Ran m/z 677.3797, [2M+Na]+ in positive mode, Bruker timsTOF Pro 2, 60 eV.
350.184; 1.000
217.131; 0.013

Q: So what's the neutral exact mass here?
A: 327.1947
Q: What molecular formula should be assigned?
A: C19H25N3O2
Q: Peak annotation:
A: 350.184 C19H25N3NaO2+
Q: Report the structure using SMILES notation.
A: Cc1ccc(-c2nnc(CCC(=O)N3CCCC(C)CC3)o2)cc1
